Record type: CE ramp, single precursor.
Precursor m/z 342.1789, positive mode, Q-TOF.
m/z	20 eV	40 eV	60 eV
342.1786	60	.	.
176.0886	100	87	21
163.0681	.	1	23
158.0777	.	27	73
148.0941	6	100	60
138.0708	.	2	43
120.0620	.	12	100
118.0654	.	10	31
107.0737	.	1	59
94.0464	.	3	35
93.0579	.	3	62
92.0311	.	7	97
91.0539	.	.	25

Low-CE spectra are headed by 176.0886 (C8H12F2NO+); high-CE spectra are headed by 120.0620 (C5H8F2N+).
What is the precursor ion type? [M+H]+
What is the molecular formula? C17H22F3N3O
Annotated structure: C1CC1Nc1cc(F)ccc1NC(=O)C1CCN(CC(F)F)CC1
Compound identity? N-[2-(cyclopropylamino)-4-fluorophenyl]-1-(2,2-difluoroethyl)piperidine-4-carboxamide
